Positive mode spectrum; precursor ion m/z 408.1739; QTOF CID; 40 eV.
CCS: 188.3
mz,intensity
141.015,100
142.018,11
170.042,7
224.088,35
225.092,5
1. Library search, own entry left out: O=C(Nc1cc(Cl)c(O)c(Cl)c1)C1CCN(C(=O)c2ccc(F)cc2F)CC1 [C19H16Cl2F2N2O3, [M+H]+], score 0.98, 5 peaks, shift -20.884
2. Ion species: [M+H]+
3. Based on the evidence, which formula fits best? C20H23F2N3O4
4. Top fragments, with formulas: 224.088 C12H12F2NO+; 170.042 C8H6F2NO+; 141.015 C7H3F2O+
5. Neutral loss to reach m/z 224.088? C8H12N2O3
6. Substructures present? amide; imide; benzene ring; piperidine; aryl fluoride
7. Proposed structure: CC(C)N1C(=O)CC(NC(=O)C2CCN(C(=O)c3ccc(F)cc3F)CC2)C1=O
